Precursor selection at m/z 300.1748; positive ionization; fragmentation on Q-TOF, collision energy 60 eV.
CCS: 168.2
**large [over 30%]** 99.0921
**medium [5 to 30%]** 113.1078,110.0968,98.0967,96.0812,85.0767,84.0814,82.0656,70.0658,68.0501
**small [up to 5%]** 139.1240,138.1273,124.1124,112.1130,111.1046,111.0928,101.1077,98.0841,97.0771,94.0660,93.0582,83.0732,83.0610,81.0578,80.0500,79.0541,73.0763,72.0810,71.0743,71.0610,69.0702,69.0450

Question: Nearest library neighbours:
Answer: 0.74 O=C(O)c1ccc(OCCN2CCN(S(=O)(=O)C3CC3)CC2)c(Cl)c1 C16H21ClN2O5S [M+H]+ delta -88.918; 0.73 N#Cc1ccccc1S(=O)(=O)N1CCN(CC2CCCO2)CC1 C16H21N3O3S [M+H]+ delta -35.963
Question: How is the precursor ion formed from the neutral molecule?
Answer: [M+H]+
Question: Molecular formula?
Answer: C14H25N3O2S
Question: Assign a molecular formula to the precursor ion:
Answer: C14H26N3O2S+
Question: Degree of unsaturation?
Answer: 4
Question: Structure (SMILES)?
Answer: N#CCCCS(=O)(=O)N1CCCN(CC2CCC2)CC1
